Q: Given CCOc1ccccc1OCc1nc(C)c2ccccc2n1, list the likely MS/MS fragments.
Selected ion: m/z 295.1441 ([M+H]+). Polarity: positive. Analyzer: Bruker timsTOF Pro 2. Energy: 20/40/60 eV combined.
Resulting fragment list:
**strong (over 30%)** 158.0848 [C10H10N2+] / 295.1450 [C18H19N2O2+]
**medium (5 to 30%)** 116.0500 / 117.0577 / 143.0610 [C9H7N2+] / 157.0767 [C10H9N2+] / 249.1029 [C16H13N2O+] / 266.1057 [C16H14N2O2+]
Ion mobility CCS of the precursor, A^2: 166.0
